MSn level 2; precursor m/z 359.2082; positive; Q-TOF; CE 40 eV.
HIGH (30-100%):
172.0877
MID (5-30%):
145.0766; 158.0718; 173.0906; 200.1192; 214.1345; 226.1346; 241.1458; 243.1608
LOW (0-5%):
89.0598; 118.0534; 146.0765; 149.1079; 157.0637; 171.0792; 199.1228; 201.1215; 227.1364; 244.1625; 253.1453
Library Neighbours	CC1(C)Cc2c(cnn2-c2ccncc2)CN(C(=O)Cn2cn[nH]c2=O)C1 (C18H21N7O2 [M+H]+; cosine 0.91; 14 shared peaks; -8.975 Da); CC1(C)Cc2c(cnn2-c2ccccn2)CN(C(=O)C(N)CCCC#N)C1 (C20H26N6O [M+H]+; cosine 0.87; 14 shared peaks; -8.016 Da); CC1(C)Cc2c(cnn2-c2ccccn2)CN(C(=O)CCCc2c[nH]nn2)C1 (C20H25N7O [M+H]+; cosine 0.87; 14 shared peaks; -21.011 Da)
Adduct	[M+H]+
Candidate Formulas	C19H26N4O3 (+1.2 ppm), C11H31ClN8OS (-5.8 ppm), C13H31ClN4O5 (+7.3 ppm), C17H25F3N4O (+8.0 ppm), C17H33F3S2 (+9.3 ppm); 44 CHNOPSFCl formulas within 10 ppm
Formula	C19H26N4O3
Fragments	226.1346 C14H16N3+, 200.1192 C12H14N3+, 172.0877 C10H10N3+
Smiles	COCC(C)(O)C(=O)N1Cc2cnn(-c3ccccn3)c2CC(C)(C)C1
